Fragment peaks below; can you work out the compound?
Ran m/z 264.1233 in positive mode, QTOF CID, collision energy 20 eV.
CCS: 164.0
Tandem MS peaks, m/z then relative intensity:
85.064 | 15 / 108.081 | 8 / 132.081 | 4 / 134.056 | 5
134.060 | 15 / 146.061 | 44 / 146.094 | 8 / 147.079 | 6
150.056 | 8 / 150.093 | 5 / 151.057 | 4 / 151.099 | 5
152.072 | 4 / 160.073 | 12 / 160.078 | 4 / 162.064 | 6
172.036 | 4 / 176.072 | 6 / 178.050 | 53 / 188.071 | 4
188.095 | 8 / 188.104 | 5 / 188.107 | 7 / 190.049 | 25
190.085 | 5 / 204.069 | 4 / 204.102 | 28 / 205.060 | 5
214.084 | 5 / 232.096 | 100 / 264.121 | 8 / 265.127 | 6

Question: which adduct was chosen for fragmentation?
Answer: [M+H]+
Question: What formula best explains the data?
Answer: C14H17NO4
Question: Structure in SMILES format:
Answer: COC(C(=O)Nc1ccc(C(=O)O)c(C)c1)C1CC1
